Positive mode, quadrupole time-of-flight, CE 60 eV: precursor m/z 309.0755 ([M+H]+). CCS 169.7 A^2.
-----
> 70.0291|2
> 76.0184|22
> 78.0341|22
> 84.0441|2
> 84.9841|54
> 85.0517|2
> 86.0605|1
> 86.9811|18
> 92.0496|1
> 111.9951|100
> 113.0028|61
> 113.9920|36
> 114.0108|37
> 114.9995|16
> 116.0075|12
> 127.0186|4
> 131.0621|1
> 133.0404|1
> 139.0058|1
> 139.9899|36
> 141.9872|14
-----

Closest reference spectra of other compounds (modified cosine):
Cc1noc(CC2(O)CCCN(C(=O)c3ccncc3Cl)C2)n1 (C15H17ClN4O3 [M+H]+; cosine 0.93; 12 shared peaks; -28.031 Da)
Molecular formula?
C13H13ClN4O3
Precursor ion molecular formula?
C13H14ClN4O3+
Label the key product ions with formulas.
139.9899 C6H3ClNO+; 114.0108 C5H5ClN+; 111.9951 C5H3ClN+; 78.0341 C5H4N+; 76.0184 C5H2N+
Q: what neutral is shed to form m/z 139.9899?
C7H11N3O2
Functional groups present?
amide, pyridine, morpholine, aryl chloride
Which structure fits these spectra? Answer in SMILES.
Cc1nc(C2CN(C(=O)c3ccncc3Cl)CCO2)no1
